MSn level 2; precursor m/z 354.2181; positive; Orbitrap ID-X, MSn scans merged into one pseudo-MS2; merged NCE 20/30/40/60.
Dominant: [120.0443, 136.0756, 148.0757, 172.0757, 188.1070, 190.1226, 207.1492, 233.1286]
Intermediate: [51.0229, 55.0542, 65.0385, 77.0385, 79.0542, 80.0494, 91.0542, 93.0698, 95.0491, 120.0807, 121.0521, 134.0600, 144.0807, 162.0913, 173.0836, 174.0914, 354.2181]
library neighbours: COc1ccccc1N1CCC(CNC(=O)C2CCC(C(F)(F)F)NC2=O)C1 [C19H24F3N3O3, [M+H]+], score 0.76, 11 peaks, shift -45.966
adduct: [M+H]+
neutral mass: 353.2103
formula: C21H27N3O2
fragments: 233.1286 C13H17N2O2+; 188.1070 C12H14NO+; 148.0757 C9H10NO+
smiles: COc1ccccc1N1CCC(CNC(=O)c2cc3c([nH]2)CCCC3)C1
